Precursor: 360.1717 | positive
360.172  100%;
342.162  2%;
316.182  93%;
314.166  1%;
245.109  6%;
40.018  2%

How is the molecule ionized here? [M+H]+
Composition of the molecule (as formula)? C19H22FN3O3
Library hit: Enrofloxacin
Translate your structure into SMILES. CCN1CCN(c2cc3c(cc2F)c(=O)c(C(=O)O)cn3C2CC2)CC1
Instrument: Orbitrap ID-X
CE: 20% (normalized)
